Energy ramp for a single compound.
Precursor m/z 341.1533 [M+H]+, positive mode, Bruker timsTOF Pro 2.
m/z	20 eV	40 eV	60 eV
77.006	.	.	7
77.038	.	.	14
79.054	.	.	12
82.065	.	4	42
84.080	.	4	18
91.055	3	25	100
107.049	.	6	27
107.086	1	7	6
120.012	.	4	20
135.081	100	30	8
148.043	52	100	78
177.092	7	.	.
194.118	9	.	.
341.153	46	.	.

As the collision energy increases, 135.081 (C9H11O+) gives way to 91.055 (C7H7+) as the dominant ion.
MS2 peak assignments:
148.043 C5H10NO2S+, 135.081 C9H11O+, 120.012 C3H6NO2S+, 107.049 C7H7O+, 91.055 C7H7+, 84.080 C5H10N+, 82.065 C5H8N+, 79.054 C6H7+
Molecular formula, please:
C16H24N2O4S
Predicted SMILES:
CCOc1ccccc1CNC(=O)CC1CS(=O)(=O)CCN1C
Compound:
N-[(2-ethoxyphenyl)methyl]-2-(4-methyl-1,1-dioxo-1lambda6-thiomorpholin-3-yl)acetamide
